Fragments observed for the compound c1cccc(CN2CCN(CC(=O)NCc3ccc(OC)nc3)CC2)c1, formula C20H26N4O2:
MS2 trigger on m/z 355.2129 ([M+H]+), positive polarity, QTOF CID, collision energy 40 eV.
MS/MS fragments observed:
(70.065,123); (91.055,877); (94.065,68); (97.076,193); (99.092,108)
(122.060,1000); (146.097,178); (189.139,621)
